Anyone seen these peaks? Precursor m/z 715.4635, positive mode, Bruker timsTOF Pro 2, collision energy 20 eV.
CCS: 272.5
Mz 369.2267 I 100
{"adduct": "[2M+Na]+", "neutral_mass": "346.2369", "formula": "C19H30N4O2", "fragments": "369.2267 C19H30N4NaO2+"}
